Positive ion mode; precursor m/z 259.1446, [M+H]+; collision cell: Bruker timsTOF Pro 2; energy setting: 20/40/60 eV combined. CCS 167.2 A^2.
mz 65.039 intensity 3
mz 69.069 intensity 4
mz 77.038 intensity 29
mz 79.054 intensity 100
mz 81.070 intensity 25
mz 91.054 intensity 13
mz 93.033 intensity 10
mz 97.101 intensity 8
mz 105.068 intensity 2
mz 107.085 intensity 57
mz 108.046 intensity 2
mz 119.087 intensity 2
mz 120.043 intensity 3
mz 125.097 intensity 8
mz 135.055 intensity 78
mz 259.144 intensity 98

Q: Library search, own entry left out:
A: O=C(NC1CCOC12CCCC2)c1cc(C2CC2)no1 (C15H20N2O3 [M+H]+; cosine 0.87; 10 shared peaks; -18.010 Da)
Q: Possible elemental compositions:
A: C7H20ClFN6O (+0.8 ppm), C15H18N2O2 (+1.9 ppm), C10H18F4N2O (+7.0 ppm); 13 CHNOPSFCl formulas within 10 ppm
Q: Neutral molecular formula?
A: C15H18N2O2
Q: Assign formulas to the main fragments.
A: 135.055 C7H7N2O+; 93.033 C6H5O+; 81.070 C6H9+; 79.054 C6H7+; 77.038 C6H5+
Q: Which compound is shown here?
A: 4-[5-(2-cyclopentylethyl)-1,2,4-oxadiazol-3-yl]phenol
Q: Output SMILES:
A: Oc1ccc(-c2noc(CCC3CCCC3)n2)cc1
